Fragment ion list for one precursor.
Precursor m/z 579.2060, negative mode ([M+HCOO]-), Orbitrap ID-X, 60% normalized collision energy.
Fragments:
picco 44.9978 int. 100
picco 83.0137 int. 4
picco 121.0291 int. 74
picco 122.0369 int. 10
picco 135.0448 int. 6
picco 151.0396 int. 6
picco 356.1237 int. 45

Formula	C27H34O11
Class	Lignan glycosides
Smiles	COc1ccc(C2OCC3C(c4ccc(OC5OC(CO)C(O)C(O)C5O)c(OC)c4)OCC23)cc1OC
Name	Phillyrin
